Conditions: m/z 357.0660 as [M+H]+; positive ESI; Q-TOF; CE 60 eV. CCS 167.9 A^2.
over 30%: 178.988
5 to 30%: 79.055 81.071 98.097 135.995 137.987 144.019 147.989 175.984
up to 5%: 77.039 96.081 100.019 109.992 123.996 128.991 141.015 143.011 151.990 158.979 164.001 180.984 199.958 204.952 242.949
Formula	C13H16ClF3N2O2S
Smiles	NC1CCCCC1NS(=O)(=O)c1c(Cl)cccc1C(F)(F)F
